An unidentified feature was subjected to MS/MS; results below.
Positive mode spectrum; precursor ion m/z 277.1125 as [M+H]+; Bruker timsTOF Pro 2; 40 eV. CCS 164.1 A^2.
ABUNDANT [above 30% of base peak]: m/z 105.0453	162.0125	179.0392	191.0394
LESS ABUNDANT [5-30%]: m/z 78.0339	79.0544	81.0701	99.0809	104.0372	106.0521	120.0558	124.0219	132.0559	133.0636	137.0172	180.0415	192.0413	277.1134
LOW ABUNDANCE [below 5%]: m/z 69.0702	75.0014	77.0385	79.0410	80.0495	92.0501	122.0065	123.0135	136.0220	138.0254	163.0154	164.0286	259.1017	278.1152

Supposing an [M+H]+ ion, M works out to 277.1125 - 1.0073 = 276.1052 Da.
Formula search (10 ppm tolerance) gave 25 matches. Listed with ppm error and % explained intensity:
C7H15F3N4O4 +2.5 ppm, 58%
C13H16N4OS +2.7 ppm, 93%
C10H14F2N4O3 +6.6 ppm, 83%
Top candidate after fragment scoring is C13H16N4OS at +2.7 ppm with RDBE 8.
My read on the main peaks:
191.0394 C8H7N4S+, loss of C5H10O
179.0392 C7H7N4S+, loss of C6H10O
162.0125 C7H4N3S+, loss of C6H13NO
137.0172 C6H5N2S+, loss of C7H12N2O
78.0339 C5H4N+, loss of C8H13N3OS
Which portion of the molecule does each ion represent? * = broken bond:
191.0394 *CNc1nnc(-c2ccccn2)s1
179.0392 *Nc1nnc(-c2ccccn2)s1
162.0125 *c1nnc(-c2ccccn2)s1
78.0339 *c1ccccn1
Matched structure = N-[(oxan-4-yl)methyl]-5-(pyridin-2-yl)-1,3,4-thiadiazol-2-amine, C13H16N4OS, c1ccc(-c2nnc(NCC3CCOCC3)s2)nc1
